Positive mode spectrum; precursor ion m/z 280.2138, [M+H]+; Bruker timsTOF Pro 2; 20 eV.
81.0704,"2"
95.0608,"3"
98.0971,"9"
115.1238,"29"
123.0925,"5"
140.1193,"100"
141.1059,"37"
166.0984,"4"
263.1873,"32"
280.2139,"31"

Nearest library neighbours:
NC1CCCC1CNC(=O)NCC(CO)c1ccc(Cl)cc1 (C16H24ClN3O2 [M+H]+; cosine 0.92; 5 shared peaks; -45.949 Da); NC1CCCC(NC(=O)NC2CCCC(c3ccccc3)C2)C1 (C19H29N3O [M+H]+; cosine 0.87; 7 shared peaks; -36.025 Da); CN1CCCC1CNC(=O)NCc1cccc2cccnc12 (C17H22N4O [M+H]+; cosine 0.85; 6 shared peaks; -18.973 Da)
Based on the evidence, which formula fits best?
C14H25N5O
Fragment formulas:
263.1873 C14H23N4O+; 140.1193 C7H14N3+; 115.1238 C6H15N2+
Compute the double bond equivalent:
5
Tentative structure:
Cc1[nH]ncc1CCCNC(=O)NC1CCCC1CN
Compound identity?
1-[2-(aminomethyl)cyclopentyl]-3-[3-(5-methyl-1H-pyrazol-4-yl)propyl]urea
